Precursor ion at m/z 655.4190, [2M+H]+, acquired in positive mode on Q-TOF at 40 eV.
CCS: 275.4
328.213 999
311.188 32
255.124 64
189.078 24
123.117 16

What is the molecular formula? C18H25N5O. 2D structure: CC1(C)CC(NC(=O)c2ncn(-c3ccccc3)n2)CC(C)(C)N1.
